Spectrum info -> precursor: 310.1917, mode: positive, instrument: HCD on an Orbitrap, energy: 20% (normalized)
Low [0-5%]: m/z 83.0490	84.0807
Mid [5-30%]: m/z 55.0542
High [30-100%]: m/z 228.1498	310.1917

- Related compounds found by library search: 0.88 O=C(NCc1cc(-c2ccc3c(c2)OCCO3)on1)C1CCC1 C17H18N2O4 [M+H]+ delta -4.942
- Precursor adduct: [M+H]+
- Which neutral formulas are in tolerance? C11H25ClFN7 (+0.1 ppm), C19H23N3O (+1.0 ppm), C16H24FN3O2 (-2.7 ppm), C17H28NO2P (-4.3 ppm); 8 CHNOPSFCl formulas within 5 ppm
- What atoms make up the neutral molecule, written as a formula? C19H23N3O
- Telltale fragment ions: 84.0807 = tetrahydropyridinium (piperidine type)
- Key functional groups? amide; benzene ring; piperidine; pyrazole
- What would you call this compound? 1-CYCLOBUTANECARBONYL-4-(1-PHENYL-1H-PYRAZOL-4-YL)PIPERIDINE
- Structure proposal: O=C(C1CCC1)N1CCC(c2cnn(-c3ccccc3)c2)CC1
